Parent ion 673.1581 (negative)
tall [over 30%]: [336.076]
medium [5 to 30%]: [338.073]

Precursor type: [2M-H]-. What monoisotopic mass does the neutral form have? 337.0829. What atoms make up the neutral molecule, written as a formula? C15H16ClN3O4. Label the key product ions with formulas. 336.076 C15H15ClN3O4-. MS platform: Bruker timsTOF Pro 2. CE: 20 eV. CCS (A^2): 232.3.
